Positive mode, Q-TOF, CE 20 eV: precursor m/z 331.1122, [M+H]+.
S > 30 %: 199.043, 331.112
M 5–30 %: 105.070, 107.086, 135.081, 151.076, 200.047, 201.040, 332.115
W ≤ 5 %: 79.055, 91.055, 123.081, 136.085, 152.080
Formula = C17H18N2O3S
Rdbe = 10
Groups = methoxy; benzene ring; imidazole
Smiles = COc1cc(C)c(C)cc1S(=O)(=O)n1c(C)nc2ccccc21
